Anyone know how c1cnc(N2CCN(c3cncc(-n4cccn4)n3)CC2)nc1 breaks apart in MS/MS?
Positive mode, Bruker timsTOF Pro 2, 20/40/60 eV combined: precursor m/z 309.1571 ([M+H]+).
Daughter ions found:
mass/charge int annotation
78.034 0.02
79.029 0.08 C4H3N2+
80.050 0.07
81.045 0.04 C4H5N2+
93.045 0.08 C5H5N2+
95.061 0.07
96.057 0.05 C4H6N3+
108.056 0.04 C5H6N3+
118.042 0.03 C6H4N3+
119.058 0.03
120.056 0.12 C6H6N3+
122.072 0.47 C6H8N3+
133.064 0.03 C7H7N3+
134.071 0.05 C7H8N3+
146.070 0.03 C8H8N3+
148.088 0.13 C8H10N3+
161.083 0.04 C8H9N4+
188.094 0.28 C9H10N5+
214.109 0.08 C11H12N5+
309.158 1.00 C15H17N8+
Ion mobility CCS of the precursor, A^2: 161.2
